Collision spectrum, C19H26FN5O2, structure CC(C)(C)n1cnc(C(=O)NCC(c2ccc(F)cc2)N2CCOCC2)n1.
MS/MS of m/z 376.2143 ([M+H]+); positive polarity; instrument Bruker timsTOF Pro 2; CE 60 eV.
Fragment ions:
peakList = [(70.041,6,"C2H4N3+"),(96.020,100),(101.039,7),(118.066,21),(121.046,28,"C8H6F+"),(136.057,15,"C8H7FN+"),(137.064,11,"C8H8FN+"),(138.072,75,"C8H9FN+"),(146.041,5,"C9H5FN+"),(160.057,9,"C10H7FN+"),(164.051,6,"C9H7FNO+"),(215.074,14,"C11H8FN4+")]
